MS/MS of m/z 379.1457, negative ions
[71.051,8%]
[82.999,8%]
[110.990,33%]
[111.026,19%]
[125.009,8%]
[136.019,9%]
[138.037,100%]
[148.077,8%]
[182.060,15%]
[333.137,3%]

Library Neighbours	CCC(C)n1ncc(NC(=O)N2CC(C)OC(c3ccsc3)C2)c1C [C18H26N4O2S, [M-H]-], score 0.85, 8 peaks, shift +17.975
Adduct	[M+HCOO]-
Candidate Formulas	C16H19F5N2 (+2.0 ppm), C16H22N4O2S (+3.4 ppm), C15H24ClF5 (-3.5 ppm), C14H24FN2O4P (+5.2 ppm), C13H26N4O2S2 (-6.6 ppm); 51 CHNOPSFCl formulas within 10 ppm
Formula	C16H22N4O2S
Precursor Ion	C17H23N4O4S-
Groups	urea, morpholine, thiophene, pyrazole
Smiles	CC1CN(C(=O)Nc2cnn(C(C)C)c2)CC(c2ccsc2)O1
Instrument	Bruker timsTOF Pro 2
Collision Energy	40 eV
